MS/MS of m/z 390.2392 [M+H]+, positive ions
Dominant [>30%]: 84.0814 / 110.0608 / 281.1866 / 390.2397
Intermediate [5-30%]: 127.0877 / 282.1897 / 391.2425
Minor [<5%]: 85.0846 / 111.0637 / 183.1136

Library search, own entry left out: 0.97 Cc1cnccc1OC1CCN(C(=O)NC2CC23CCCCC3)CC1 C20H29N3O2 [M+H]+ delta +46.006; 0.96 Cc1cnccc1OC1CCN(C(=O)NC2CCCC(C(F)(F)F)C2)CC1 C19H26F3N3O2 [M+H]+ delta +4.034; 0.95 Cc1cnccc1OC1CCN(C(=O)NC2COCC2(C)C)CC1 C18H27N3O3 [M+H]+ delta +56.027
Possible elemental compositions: C14H31N9O2S (-0.6 ppm), C21H31N3O4 (+1.2 ppm), C14H28FN9O3 (+5.2 ppm); 42 CHNOPSFCl formulas within 10 ppm
Which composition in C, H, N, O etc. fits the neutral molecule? C21H31N3O4
Diagnostic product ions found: 84.0814 = tetrahydropyridinium (piperidine type)
Molecular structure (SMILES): Cc1cnccc1OC1CCN(C(=O)NC2CCOC3(CCOCC3)C2)CC1
MS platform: Bruker timsTOF Pro 2
Collision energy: 20 eV
Collision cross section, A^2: 207.0
